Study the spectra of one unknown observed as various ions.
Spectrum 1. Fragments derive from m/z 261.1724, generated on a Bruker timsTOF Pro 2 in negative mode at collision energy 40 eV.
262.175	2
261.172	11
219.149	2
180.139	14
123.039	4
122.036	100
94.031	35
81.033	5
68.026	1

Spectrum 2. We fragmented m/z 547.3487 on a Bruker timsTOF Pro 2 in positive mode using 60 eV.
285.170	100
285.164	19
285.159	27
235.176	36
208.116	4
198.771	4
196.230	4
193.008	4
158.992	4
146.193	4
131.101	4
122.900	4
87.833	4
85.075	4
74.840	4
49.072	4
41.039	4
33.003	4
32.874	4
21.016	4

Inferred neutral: 262.1797 from 261.1724 as [M-H]-, 262.1797 from 547.3487 as [2M+Na]+
{"formula": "C14H22N4O", "fragments": "from the [M-H]- precursor, 180.139 C11H18NO-, 122.036 C5H4N3O-, 81.033 C5H5O-", "name": "rac-1-[(3aR,6aR)-3,3-dimethyl-octahydrocyclopenta[b]pyrrol-1-yl]-3-(1H-1,2,3-triazol-4-yl)propan-1-one", "smiles": "CC1(C)CN(C(=O)CCc2c[nH]nn2)C2CCCC21"}
